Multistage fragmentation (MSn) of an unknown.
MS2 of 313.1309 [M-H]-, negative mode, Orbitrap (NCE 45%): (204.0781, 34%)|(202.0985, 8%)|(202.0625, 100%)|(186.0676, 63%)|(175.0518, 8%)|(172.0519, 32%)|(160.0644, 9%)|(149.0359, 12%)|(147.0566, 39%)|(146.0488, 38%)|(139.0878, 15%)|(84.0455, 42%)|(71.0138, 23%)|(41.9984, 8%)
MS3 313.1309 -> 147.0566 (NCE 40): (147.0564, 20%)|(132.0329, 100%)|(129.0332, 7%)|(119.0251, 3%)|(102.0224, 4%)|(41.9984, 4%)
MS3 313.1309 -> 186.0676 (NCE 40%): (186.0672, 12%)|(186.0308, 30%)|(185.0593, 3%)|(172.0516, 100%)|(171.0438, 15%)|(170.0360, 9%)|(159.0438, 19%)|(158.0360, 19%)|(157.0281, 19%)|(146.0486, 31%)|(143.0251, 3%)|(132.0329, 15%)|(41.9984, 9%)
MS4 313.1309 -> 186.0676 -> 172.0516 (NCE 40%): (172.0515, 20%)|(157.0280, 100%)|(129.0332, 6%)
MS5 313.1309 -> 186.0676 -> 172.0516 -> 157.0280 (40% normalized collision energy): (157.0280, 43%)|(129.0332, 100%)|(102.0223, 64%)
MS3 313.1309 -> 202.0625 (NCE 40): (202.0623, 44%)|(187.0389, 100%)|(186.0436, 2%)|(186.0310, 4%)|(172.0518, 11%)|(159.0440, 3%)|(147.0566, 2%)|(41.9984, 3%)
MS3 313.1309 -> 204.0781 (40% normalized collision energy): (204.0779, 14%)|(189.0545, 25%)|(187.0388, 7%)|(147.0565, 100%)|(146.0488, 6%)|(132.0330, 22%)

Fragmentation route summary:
C16H17N4O3- -(C8H10N2O2)-> C8H7N2O-
C16H17N4O3- -(C6H9NO2)-> C10H8N3O- -(CH2)-> C9H6N3O- -(CH3)-> C8H3N3O-
C16H17N4O3- -(C6H9NO)-> C10H8N3O2-
C16H17N4O3- -(C6H7NO)-> C10H10N3O2-
1. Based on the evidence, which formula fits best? C16H18N4O3
2. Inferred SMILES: CCc1nocc1CN(C)C(=O)c1ccc2[nH]c(=O)n(C)c2c1
3. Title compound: N-[(3-ethyl-1,2-oxazol-4-yl)methyl]-N,3-dimethyl-2-oxo-2,3-dihydro-1H-1,3-benzodiazole-5-carboxamide
